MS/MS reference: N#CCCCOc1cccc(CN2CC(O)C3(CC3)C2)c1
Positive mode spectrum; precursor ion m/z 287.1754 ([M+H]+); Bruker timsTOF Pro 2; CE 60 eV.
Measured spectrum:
Mass         abundance %  Annotation
77.039       55           C6H5+
91.055       54           C7H7+
105.058      26           C7H7N+
107.050      34           C7H7O+
115.055      34           C9H7+
117.058      29           C8H7N+
118.066      100          C8H8N+
127.055      31           C10H7+
128.062      37           C10H8+
133.053      71           C8H7NO+
146.061      27           C9H8NO+
159.068      30           C10H9NO+
